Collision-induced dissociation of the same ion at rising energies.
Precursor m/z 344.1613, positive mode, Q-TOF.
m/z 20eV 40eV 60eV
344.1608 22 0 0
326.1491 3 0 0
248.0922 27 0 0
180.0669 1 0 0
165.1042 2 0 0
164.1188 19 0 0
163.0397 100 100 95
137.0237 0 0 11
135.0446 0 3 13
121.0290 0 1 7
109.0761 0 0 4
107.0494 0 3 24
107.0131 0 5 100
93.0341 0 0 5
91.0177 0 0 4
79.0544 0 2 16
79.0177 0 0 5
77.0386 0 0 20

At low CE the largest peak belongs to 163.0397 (C9H7O3+); by high CE, 107.0131 (C6H3O2+) is largest.
1. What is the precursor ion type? [M+H]+
2. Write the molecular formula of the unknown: C18H21N3O4
3. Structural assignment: c1(C2OCCC2NC(=O)c2cccc3c2OCCO3)cn(C)nc1C
